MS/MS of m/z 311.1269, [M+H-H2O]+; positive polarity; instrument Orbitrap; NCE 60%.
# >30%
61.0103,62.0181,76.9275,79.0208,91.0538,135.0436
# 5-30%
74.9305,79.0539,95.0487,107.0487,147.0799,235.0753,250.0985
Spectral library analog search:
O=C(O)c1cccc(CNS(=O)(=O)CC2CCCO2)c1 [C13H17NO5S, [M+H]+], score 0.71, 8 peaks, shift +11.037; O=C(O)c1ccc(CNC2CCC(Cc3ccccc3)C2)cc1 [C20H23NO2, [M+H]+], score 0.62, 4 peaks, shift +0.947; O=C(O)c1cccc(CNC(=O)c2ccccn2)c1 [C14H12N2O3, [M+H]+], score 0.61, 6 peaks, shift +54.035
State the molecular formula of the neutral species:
C19H20O5
Peak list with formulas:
135.0436 C8H7O2+; 107.0487 C7H7O+; 91.0538 C7H7+
Ontology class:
Phenylpropanoids and polyketides > Stilbenes
Predicted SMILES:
c1ccc(C(CCC(=O)O)C(=O)c2ccccc2OC)c(OC)c1
Assigned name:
4,5-bis(2-methoxyphenyl)-5-oxopentanoic acid
